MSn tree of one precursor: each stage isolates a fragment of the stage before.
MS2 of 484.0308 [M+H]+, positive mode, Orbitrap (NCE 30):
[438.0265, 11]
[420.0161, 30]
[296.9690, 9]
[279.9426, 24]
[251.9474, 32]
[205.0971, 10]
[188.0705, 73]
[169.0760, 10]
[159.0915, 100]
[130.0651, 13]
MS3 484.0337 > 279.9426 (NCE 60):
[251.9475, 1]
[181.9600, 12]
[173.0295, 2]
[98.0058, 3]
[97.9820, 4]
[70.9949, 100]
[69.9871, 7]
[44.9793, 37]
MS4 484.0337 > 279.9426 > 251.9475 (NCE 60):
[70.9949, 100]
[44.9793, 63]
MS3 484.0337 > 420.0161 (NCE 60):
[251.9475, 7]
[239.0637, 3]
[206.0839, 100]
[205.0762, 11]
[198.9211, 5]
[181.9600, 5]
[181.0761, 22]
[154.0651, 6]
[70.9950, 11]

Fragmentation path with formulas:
C22H19BrN3O3S+ -(C11H12N2O2)-> C11H7BrNOS+ -(CO)-> C10H7BrNS+
C22H19BrN3O3S+ -(CH4O3)-> C21H15BrN3S+
formula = C22H18BrN3O3S
class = Carboxylic acids and derivatives
name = (2S)-2-{2-[2-(3-bromophenyl)-1,3-thiazol-4-yl]acetamido}-3-(1H-indol-3-yl)propanoic acid
smiles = O=C(Cc1csc(-c2cccc(Br)c2)n1)NC(Cc1c[nH]c2ccccc12)C(=O)O
